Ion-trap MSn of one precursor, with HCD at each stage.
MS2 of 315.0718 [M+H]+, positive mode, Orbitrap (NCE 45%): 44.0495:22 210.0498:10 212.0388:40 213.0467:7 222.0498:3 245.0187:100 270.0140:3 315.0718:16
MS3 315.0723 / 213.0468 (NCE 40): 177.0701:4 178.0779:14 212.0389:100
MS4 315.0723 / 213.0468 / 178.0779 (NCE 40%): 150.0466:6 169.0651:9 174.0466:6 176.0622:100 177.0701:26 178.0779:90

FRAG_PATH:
C17H16ClN2S+, minus C3H6N2S gives C14H10Cl+, minus Cl gives C14H10+
- what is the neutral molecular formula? C17H15ClN2S
- Identify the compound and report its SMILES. c12cc(Cl)ccc1SCc1ccccc1C2C1=NCCN1
